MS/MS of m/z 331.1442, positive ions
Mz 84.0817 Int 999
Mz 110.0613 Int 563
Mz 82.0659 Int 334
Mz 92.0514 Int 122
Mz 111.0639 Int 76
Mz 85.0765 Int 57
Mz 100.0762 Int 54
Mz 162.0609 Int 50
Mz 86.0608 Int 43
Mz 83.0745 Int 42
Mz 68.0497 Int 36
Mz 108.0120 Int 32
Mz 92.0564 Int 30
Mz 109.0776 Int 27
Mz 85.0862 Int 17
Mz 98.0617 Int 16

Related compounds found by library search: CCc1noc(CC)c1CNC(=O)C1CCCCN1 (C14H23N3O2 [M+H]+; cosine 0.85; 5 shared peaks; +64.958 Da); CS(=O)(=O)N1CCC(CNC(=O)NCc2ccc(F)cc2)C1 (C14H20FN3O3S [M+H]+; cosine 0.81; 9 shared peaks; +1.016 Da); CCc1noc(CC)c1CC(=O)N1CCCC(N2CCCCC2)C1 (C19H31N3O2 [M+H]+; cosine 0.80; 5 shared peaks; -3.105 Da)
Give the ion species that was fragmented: [M+H]+
Based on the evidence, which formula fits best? C13H22N4O4S
Annotate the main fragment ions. 110.0613 C6H8NO+; 92.0514 C3H10NS+; 85.0765 C4H9N2+; 84.0817 C5H10N+; 82.0659 C5H8N+
Detected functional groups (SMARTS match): sulfonamide, urea, piperidine
Structure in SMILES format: CCc1noc(C)c1NC(=O)NC1CCCN(S(C)(=O)=O)C1
Instrument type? Bruker timsTOF Pro 2
Which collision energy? 60 eV
Collision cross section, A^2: 173.4
